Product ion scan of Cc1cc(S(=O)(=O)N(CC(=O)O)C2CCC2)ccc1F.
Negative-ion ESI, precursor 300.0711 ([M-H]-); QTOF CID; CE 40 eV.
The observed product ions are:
+++ (>30%):
109.0454 [C7H6F-],173.0079 [C7H6FO2S-]
++ (5-30%):
214.0342 [C9H9FNO2S-]
+ (<5%):
125.0405,242.0654 [C11H13FNO2S-]
